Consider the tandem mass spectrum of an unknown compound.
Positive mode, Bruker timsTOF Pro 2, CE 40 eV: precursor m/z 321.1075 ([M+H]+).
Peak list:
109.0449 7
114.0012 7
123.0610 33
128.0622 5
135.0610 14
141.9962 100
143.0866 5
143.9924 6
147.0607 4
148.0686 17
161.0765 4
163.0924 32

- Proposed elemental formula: C16H17FN2O2S
- Write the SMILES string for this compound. Cc1cc(F)ccc1C1CCCN1C(=O)c1csc(CO)n1
- What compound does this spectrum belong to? {4-[2-(4-fluoro-2-methylphenyl)pyrrolidine-1-carbonyl]-1,3-thiazol-2-yl}methanol
